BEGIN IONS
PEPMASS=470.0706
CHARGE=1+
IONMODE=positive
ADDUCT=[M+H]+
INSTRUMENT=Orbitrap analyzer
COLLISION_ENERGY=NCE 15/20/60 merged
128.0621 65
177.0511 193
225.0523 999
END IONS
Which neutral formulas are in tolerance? C13H21Cl2N9O2S2 (-0.7 ppm), C21H18F3NO4S2 (+0.8 ppm), C18H10F2N9O3P (+4.5 ppm); 197 CHNOPSFCl formulas within 5 ppm. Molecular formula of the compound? C21H18F3NO4S2. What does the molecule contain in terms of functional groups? amide, sulfone, benzene ring, furan, thiophene, trifluoromethyl. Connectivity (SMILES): O=C(c1cccs1)N(Cc1ccc(-c2cccc(C(F)(F)F)c2)o1)C1CCS(=O)(=O)C1.
